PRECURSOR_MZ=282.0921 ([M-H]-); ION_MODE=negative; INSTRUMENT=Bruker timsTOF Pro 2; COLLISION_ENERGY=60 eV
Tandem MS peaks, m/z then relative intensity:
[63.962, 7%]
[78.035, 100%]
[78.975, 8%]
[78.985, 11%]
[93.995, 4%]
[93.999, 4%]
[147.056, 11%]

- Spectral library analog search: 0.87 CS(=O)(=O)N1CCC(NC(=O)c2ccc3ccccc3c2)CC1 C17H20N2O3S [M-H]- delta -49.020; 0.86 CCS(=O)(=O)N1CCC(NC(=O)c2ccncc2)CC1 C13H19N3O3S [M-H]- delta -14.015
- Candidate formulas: C10H11F2N7O (+0.2 ppm), C12H17N3O3S (+1.1 ppm), C11H19ClFNO4 (+2.5 ppm), C12H20ClF2NS (+7.3 ppm); 31 CHNOPSFCl formulas within 10 ppm
- Composition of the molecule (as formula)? C12H17N3O3S
- What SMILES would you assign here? CS(=O)(=O)N1CCC(NC(=O)c2ccncc2)CC1
